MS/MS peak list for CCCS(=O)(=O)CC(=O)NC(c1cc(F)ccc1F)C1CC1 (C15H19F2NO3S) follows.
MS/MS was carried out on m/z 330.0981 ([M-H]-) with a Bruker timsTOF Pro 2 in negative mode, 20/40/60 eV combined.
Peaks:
[mz:63.9622 int:18, mz:77.9777 int:4, mz:78.9861 int:100, mz:121.0330 int:90, mz:330.0981 int:10]
CCS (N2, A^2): 173.5
